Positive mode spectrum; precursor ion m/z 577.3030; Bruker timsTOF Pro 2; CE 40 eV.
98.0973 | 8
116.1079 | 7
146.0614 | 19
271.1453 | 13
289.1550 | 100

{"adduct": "[2M+H]+", "neutral_mass": "288.1474", "formula": "C16H20N2O3", "smiles": "CC1CN(C(=O)C2CC(=O)Nc3ccccc32)CCC1O"}
